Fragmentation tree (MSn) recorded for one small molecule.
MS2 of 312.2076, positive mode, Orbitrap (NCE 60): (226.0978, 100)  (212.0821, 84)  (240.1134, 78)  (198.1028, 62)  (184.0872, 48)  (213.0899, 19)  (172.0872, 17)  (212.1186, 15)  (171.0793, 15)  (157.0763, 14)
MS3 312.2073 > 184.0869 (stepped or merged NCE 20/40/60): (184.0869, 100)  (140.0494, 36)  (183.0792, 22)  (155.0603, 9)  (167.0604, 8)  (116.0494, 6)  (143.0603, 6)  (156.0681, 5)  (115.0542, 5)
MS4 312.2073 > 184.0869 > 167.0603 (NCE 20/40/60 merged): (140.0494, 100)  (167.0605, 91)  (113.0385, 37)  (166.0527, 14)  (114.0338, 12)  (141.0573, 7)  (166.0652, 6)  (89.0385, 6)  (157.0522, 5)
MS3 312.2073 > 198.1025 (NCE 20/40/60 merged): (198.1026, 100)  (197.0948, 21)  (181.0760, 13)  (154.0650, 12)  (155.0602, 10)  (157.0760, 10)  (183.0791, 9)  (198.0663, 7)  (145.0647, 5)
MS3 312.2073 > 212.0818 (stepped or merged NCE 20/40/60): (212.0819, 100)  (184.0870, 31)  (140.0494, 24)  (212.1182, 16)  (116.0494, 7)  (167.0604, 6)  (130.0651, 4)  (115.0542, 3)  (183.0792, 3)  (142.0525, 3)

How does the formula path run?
C19H26N3O+ -(C8H16O)-> C11H10N3+ -(H3N)-> C11H7N2+
C19H26N3O+ -(C7H14O)-> C12H12N3+
C19H26N3O+ -(C7H16)-> C12H10N3O+
adduct	[M+H]+
formula	C19H25N3O
name	2-amino-5-butyl-4-(furan-2-yl)-6-pentylpyridine-3-carbonitrile
smiles	CCCCCc1nc(N)c(C#N)c(-c2ccco2)c1CCCC
